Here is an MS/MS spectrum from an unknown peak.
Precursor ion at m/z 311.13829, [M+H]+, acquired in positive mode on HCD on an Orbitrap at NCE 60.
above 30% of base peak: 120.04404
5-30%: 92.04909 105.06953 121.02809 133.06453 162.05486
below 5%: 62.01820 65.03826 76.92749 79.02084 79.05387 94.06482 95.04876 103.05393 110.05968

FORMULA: C18H18N2O3
NAME: N-[(2,3-dihydro-1-benzofuran-3-yl)methyl]-4-acetamidobenzamide
SMILES: CC(=O)Nc1ccc(C(=O)NCC2COc3ccccc32)cc1
